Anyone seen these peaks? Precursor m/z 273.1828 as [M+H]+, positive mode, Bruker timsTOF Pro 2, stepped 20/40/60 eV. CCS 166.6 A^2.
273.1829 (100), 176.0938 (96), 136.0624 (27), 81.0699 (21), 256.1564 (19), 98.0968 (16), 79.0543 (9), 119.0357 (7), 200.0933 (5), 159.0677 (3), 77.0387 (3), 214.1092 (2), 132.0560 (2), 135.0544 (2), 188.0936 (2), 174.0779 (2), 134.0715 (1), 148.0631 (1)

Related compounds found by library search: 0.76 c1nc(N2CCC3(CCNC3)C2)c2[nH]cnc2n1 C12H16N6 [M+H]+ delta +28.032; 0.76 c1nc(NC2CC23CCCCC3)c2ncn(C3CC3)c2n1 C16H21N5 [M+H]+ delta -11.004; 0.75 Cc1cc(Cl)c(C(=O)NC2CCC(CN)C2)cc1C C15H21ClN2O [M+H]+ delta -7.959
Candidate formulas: C11H21FN6O (-2.1 ppm), C14H20N6 (+2.1 ppm), C18H24O2 (-7.7 ppm); 8 CHNOPSFCl formulas within 10 ppm
Q: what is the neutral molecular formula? C14H20N6
Looking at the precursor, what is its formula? C14H21N6+
Formula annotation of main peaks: 256.1564 C14H18N5+, 200.0933 C10H10N5+, 176.0938 C8H10N5+, 136.0624 C5H6N5+, 119.0357 C5H3N4+, 98.0968 C6H12N+, 81.0699 C6H9+, 79.0543 C6H7+
SMILES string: NCC1CCC(Nc2ncnc3c2ncn3C2CC2)C1
